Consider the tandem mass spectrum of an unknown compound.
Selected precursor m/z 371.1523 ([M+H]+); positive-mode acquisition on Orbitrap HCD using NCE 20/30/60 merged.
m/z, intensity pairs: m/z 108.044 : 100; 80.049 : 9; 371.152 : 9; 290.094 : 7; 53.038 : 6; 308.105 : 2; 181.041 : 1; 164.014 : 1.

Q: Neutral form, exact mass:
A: 370.1441
Q: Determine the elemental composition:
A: C19H19FN4O3
Q: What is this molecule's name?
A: 6-fluoro-3-(1-(1-methyl-1H-pyrrole-2-carbonyl)piperidin-4-yl)quinazoline-2,4(1H,3H)-dione
Q: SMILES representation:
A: Cn1cccc1C(=O)N1CCC(n2c(=O)[nH]c3ccc(F)cc3c2=O)CC1
